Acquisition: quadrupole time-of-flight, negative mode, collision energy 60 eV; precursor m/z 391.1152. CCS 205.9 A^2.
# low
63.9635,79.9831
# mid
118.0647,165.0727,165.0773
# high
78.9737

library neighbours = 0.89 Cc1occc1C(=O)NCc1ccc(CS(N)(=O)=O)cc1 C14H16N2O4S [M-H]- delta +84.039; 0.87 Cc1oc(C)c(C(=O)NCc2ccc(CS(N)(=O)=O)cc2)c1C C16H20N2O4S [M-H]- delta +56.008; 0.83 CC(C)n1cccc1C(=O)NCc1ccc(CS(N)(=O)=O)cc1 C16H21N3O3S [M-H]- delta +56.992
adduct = [M-H]-
formula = C19H24N2O3S2
fragments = 165.0727 C10H13S-; 118.0647 C8H8N-; 78.9737 HNO2S-
smiles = NS(=O)(=O)Cc1ccc(CNC(=O)c2cc3c(s2)CCCCCC3)cc1
